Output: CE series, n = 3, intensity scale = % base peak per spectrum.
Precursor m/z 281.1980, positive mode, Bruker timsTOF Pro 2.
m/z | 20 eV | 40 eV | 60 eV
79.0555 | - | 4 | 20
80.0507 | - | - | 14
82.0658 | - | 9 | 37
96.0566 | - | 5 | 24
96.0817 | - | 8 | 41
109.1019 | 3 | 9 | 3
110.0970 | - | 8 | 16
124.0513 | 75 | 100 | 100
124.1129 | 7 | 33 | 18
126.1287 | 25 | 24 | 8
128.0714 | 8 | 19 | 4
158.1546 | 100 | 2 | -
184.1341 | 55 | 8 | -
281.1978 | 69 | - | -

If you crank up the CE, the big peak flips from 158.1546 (C9H20NO+) to 124.0513 (C5H6N3O+).
1. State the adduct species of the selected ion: [M+H]+
2. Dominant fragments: 184.1341 C10H18NO2+; 158.1546 C9H20NO+; 126.1287 C8H16N+; 124.1129 C8H14N+; 124.0513 C5H6N3O+; 110.0970 C7H12N+; 96.0817 C6H10N+; 96.0566 C4H6N3+
3. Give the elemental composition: C14H24N4O2
4. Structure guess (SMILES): CCCC1(COC)CCCN1C(=O)Nc1ccnn1C
